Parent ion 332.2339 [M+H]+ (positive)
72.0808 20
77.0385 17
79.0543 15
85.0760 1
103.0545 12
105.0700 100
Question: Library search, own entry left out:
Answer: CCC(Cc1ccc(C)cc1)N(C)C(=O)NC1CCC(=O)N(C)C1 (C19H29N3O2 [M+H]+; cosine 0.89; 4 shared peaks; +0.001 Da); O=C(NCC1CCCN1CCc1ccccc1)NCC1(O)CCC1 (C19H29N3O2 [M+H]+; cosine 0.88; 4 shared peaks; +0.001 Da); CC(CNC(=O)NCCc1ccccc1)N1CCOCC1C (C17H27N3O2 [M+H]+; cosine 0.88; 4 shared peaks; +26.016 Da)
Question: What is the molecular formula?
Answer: C19H29N3O2
Question: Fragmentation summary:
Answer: 105.0700 C8H9+; 103.0545 C8H7+; 79.0543 C6H7+; 77.0385 C6H5+; 72.0808 C4H10N+
Question: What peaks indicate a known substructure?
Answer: 77.0385 = phenyl, 72.0808 = valine immonium
Question: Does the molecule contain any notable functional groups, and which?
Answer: amide, tertiary amine, benzene ring, piperazine
Question: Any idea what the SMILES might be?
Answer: CC(=O)NC(C(=O)N1CCN(Cc2ccccc2C)CC1)C(C)C
Question: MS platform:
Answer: Bruker timsTOF Pro 2
Question: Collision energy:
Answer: 60 eV
Question: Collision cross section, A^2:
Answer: 178.2
